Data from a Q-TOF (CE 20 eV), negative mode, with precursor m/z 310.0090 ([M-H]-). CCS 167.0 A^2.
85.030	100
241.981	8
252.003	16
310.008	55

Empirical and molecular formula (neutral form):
C13H14BrNO3
Fragment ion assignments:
252.003 C11H11BrNO-, 241.981 C9H9BrNO2-, 85.030 C4H5O2-
Top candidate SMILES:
Cc1cc(NC(=O)COC(=O)C2CC2)ccc1Br
